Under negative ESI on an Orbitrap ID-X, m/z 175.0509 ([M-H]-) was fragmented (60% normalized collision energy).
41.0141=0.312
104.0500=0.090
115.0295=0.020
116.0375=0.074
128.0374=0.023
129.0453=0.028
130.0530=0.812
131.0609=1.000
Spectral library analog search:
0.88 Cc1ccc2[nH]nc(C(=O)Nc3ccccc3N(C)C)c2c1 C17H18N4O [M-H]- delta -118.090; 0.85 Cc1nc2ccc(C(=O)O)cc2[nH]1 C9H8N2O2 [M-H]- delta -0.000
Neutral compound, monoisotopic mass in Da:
176.0586
Formula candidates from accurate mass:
C9H8N2O2 (-2.3 ppm), C4H9ClN6 (+2.6 ppm)
Formula:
C9H8N2O2
Label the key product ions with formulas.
131.0609 C8H7N2-; 130.0530 C8H6N2-; 116.0375 C7H4N2-
What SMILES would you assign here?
Cc1cc(C(=O)O)c2[nH]ncc2c1
